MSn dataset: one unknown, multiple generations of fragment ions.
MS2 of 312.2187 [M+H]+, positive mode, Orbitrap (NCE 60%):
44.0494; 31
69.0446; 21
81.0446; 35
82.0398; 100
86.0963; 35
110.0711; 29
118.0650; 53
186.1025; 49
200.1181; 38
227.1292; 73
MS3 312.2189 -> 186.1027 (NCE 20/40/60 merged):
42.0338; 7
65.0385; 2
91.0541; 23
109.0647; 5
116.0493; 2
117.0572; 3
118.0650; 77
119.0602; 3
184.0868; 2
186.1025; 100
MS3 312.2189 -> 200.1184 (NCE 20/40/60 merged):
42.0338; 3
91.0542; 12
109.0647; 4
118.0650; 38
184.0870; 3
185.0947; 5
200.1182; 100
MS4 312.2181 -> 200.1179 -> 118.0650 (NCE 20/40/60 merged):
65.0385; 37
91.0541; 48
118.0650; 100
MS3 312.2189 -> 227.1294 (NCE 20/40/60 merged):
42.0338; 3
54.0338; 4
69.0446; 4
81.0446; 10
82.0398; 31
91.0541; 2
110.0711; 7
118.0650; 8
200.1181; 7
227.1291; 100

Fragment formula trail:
C18H26N5+ -(C7H14N2)-> C11H12N3+
C18H26N5+ -(C5H11N)-> C13H15N4+
Formula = C18H25N5
Smiles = CCCN1CCN(c2nc(-c3cccc(C)c3)nnc2C)CC1
